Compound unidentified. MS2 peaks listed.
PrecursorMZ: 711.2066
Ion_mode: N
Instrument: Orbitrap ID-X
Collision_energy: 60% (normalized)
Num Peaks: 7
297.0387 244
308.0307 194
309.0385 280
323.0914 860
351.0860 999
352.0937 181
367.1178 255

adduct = [M+Cl]-
formula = C33H40O15
groups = phenol; alcohol; methoxy; glycoside; benzene ring; prenyl
smiles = CC(C)=CCc1c(OC2OC(CO)C(O)C(O)C2O)cc(O)c2c(=O)c(OC3OC(C)C(O)C(O)C3O)c(-c3ccc(OC)cc3)oc12
name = Icariin
reported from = Epimedium sempervirens, Epimedium grandiflorum, Epimedium wushanense, among others
